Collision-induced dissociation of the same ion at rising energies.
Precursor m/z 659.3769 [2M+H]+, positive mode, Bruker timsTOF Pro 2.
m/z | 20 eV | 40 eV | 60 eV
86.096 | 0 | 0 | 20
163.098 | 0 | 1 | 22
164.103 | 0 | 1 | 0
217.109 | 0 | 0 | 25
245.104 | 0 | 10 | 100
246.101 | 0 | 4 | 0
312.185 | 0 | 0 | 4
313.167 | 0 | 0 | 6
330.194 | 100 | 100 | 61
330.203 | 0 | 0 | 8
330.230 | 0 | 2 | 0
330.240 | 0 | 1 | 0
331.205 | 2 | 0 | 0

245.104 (C12H13N4O2+) becomes the base peak at high energy, while 330.194 (C17H24N5O2+) holds that role at low energy.
{"fragments": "330.194 C17H24N5O2+; 245.104 C12H13N4O2+; 217.109 C11H13N4O+; 163.098 C8H11N4+; 86.096 C5H12N+", "formula": "C17H23N5O2", "name": "N-{1,3-dimethyl-1H-pyrazolo[3,4-b]pyridin-5-yl}-1-(2-methylpropyl)-5-oxopyrrolidine-3-carboxamide", "smiles": "Cc1nn(C)c2ncc(NC(=O)C3CC(=O)N(CC(C)C)C3)cc12"}
